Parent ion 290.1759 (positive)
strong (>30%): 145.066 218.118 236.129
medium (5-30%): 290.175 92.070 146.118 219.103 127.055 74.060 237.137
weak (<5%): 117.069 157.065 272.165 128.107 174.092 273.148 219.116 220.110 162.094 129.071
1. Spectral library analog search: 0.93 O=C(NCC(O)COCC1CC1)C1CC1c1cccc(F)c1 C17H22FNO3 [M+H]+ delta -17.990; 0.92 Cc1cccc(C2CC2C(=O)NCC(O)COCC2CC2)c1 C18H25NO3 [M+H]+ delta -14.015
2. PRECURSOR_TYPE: [M+H]+
3. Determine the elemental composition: C17H23NO3
4. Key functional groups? amide; alcohol; benzene ring
5. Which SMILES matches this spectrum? C(O)(CNC(=O)C1CC1c1ccccc1)COCC1CC1
6. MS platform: Bruker timsTOF Pro 2
7. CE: 20 eV
8. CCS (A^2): 172.2
